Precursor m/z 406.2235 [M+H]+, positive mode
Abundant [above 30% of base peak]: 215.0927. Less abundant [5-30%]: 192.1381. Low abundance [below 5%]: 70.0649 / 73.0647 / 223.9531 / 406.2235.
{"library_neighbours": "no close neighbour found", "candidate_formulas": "C17H34F3NO4S (+0.4 ppm), C23H27N5O2 (-0.6 ppm), C16H32F4N3O2P (-1.5 ppm), C18H28ClN9 (+1.5 ppm); 32 CHNOPSFCl formulas within 5 ppm", "formula": "C23H27N5O2", "smiles": "COc1cccc(CC2CCCN2C(=O)Nc2ccc(-n3nc(C)cc3C)nc2)c1", "instrument": "Orbitrap ID-X", "collision_energy": "NCE 30"}
